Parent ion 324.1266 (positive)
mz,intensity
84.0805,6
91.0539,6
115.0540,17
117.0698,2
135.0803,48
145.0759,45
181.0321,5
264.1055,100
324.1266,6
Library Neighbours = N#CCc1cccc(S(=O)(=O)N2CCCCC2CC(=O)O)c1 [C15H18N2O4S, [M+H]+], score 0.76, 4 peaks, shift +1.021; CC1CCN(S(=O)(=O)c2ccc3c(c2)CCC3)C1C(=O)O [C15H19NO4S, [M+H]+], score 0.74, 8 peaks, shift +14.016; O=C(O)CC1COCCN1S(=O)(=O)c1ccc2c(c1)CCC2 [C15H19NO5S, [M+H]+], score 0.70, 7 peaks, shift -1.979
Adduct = [M+H]+
Formula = C16H21NO4S
Groups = carboxylic acid, sulfonamide, benzene ring, piperidine
Smiles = C(=O)(O)CC1CCCCN1S(=O)(=O)c1ccc2c(c1)CCC2
Instrument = Orbitrap ID-X
Collision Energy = merged NCE 15/20/60
